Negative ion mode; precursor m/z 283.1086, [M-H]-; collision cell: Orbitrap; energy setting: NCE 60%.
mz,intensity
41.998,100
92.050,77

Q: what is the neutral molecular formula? C16H16N2O3. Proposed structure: Cc1cccc(C(=O)NCCc2ccc(C(=O)O)cc2)n1.
